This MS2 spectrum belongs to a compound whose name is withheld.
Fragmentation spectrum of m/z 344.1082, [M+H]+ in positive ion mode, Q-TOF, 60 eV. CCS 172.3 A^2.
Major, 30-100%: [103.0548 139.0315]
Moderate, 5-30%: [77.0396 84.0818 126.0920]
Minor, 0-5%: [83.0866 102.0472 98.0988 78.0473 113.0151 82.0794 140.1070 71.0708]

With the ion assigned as [M+H]+, the free molecule has mass 344.1082 - 1.0073 = 343.1009.
Q: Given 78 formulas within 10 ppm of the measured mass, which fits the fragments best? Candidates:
C16H22ClNO3S +0.1 ppm, 99%
C12H12F3N7O2 +1.4 ppm, 99%
C15H14FN7S -1.8 ppm, 99%
C9H13F4N7O3 -2.0 ppm, 99%
Equal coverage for C16H22ClNO3S and C12H12F3N7O2 in the MS/MS; the formula we report is C16H22ClNO3S (+0.1 ppm, RDBE 6).
Observed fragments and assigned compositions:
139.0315 C8H8Cl+, loss of C8H15NO3S
126.0920 C7H12NO+, loss of C9H11ClO2S
103.0548 C8H7+, loss of C8H16ClNO3S
84.0818 C5H10N+, loss of C11H13ClO3S
77.0396 C6H5+, loss of C10H18ClNO3S; phenyl
Fragments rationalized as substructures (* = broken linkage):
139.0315 *C(C)c1ccc(Cl)cc1
126.0920 *C(=O)N1CCCC1(C)C
103.0548 *c1ccc(C(*)C)cc1
77.0396 *c1ccc(*)cc1
All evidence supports C16H22ClNO3S with the connectivity CC(c1ccc(Cl)cc1)S(=O)(=O)CC(=O)N1CCCC1(C)C.
Spatial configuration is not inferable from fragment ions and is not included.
